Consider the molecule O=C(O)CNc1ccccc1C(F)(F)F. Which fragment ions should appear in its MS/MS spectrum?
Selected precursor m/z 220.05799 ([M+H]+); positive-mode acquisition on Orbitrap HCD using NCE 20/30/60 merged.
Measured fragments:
major: 174.05271 154.04621 132.04426 127.03503
moderate: 200.05185 150.05487 134.01813 133.01043 95.04887
minor: 134.03969 105.03325 91.05390 89.03825
